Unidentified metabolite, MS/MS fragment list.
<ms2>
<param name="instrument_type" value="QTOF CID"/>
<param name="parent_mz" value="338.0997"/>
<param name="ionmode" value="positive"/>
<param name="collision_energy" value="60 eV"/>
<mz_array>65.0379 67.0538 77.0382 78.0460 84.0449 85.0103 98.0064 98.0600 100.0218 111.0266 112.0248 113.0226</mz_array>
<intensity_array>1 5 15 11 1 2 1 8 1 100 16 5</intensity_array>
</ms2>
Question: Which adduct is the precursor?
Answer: [M+H]+
Question: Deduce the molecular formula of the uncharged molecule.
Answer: C15H19N3O2S2
Question: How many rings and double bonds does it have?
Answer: 8
Question: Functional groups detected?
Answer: amide, tertiary amine, morpholine, thiophene, thiazole
Question: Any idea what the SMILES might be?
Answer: Cc1ccc(CNC(=O)CN2CCOC(c3nccs3)C2)s1
